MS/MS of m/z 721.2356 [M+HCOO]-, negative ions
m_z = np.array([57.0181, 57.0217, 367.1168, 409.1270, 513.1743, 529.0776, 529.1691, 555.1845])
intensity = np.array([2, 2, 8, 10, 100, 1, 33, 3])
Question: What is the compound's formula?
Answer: C33H40O15
Question: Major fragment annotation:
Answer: 529.1691 C27H29O11-; 513.1743 C27H29O10-
Question: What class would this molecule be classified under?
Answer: Flavonoids / Flavonoid glycosides
Question: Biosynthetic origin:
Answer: Shikimates and Phenylpropanoids / Flavonoids
Question: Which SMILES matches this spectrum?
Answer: COc1ccc(-c2oc3c(CC=C(C)C)c(OC4OC(CO)C(O)C(O)C4O)cc(O)c3c(=O)c2OC2OC(C)C(O)C(O)C2O)cc1
Question: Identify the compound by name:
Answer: Icariin
Question: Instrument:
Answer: Orbitrap ID-X
Question: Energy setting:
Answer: 15% (normalized)
